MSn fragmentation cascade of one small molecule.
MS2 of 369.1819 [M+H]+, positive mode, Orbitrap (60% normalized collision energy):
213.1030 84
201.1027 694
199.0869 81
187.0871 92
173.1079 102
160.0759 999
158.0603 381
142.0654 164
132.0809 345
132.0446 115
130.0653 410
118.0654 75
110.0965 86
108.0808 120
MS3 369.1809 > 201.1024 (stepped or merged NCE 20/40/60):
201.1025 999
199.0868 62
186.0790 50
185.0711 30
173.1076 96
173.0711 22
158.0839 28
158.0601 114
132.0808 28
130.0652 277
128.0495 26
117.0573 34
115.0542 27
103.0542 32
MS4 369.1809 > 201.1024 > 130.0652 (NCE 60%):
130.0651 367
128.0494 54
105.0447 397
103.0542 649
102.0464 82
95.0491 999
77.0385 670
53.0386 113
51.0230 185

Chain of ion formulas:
C21H25N2O4+ -(C9H12O3)-> C12H13N2O+ -(C3H5NO)-> C9H8N+
Q: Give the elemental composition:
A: C21H24N2O4
Q: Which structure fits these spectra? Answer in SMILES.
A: COC(=O)C1=COC(C)C2CN3CCC4(C(=O)Nc5ccccc54)C3CC12
Q: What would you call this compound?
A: Uncarine A
Q: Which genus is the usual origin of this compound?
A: Uncaria
